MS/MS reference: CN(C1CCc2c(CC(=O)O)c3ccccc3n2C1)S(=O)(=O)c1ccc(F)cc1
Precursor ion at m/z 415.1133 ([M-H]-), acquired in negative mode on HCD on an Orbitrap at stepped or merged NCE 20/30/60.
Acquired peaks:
strong (>30%): 158.9918 95.0299
medium (5-30%): 415.1117 351.1156
weak (<5%): 188.0181 63.9620
